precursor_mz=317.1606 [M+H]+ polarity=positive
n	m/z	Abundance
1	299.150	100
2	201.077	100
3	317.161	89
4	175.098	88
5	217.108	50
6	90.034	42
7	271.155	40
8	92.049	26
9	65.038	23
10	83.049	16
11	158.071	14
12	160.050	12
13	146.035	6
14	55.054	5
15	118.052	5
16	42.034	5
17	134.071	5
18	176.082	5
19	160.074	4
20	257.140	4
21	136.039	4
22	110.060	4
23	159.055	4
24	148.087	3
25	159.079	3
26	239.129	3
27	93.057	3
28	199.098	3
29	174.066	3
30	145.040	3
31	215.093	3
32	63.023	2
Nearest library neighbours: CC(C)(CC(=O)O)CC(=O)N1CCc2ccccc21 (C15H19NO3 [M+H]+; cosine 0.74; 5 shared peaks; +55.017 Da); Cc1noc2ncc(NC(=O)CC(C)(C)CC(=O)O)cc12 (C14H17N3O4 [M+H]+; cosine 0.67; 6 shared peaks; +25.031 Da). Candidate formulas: C16H20N4O3 (-0.7 ppm), C13H24ClF3N2O (+1.3 ppm), C15H24O7 (+3.5 ppm), C10H26Cl2N6O (-3.8 ppm); 20 CHNOPSFCl formulas within 5 ppm. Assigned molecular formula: C16H20N4O3. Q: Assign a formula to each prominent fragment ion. 299.150 C16H19N4O2+; 201.077 C10H9N4O+; 175.098 C9H11N4+. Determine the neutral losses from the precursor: H2O (water) to 299.150. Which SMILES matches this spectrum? Cn1cnnc1-c1cccc(NC(=O)CC(C)(C)CC(=O)O)c1. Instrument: Orbitrap ID-X, MSn scans merged into one pseudo-MS2. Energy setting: NCE 20/40/45/60 merged.
